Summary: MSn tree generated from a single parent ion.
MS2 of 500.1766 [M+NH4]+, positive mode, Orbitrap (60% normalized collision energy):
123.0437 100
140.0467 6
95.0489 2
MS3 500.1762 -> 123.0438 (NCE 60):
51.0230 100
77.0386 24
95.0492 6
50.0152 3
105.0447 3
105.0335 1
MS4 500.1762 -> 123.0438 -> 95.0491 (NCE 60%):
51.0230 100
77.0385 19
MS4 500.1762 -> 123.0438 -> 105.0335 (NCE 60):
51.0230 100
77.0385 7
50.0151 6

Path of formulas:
C22H30NO12+ -(C15H23NO10)-> C7H7O2+ -(CO)-> C6H7O+
C22H30NO12+ -(C15H23NO10)-> C7H7O2+ -(H2O)-> C7H5O+
Give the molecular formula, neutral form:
C22H26O12
Structure, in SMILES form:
COc1cc(C(=O)OCc2ccc(OC3OC(CO)C(O)C(O)C3O)c(O)c2)cc(OC)c1O
